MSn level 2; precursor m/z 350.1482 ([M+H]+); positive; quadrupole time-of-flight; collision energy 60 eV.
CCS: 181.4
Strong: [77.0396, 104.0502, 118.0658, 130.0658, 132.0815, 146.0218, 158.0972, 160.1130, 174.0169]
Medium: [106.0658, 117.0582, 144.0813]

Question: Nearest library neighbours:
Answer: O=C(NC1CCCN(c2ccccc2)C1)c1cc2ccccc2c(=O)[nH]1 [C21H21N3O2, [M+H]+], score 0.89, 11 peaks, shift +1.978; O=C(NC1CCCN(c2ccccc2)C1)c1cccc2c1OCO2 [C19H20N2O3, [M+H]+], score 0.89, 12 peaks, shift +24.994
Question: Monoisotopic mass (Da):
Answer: 349.1402
Question: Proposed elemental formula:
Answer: C18H18F3N3O
Question: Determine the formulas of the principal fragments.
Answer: 174.0169 C7H3F3NO+; 146.0218 C6H3F3N+; 144.0813 C10H10N+
Question: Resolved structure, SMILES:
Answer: c1cccc(N2CCCC(NC(=O)c3ccncc3C(F)(F)F)C2)c1
Question: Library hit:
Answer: N-(1-phenylpiperidin-3-yl)-3-(trifluoromethyl)pyridine-4-carboxamide
